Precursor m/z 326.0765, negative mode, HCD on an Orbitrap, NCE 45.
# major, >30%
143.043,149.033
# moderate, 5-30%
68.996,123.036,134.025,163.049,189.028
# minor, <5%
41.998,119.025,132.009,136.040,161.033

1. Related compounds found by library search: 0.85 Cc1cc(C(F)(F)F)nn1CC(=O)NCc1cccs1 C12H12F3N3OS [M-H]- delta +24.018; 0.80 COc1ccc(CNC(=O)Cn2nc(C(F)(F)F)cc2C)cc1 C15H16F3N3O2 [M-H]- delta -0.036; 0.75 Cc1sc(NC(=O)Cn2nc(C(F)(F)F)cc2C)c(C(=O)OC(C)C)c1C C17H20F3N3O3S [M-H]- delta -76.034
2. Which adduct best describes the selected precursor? [M-H]-
3. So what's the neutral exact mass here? 327.0831
4. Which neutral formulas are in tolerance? C17H14FN3OS (-1.2 ppm), C9H16ClF2N7S (-2.1 ppm), C14H12F3N3O3 (+2.1 ppm), C20H13N3S (+2.3 ppm), C10H11F2N9S (+3.5 ppm); 35 CHNOPSFCl formulas within 5 ppm
5. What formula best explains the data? C14H12F3N3O3
6. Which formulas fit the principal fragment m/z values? 189.028 C7H4F3N2O-; 163.049 C6H6F3N2-; 149.033 C5H4F3N2-; 143.043 C6H5F2N2-; 134.025 C7H4NO2-; 132.009 C7H2NO2-; 123.036 C6H4FN2-; 68.996 CF3-
7. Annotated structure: Cc1cc(C(F)(F)F)nn1CC(=O)Nc1ccc2c(c1)OCO2
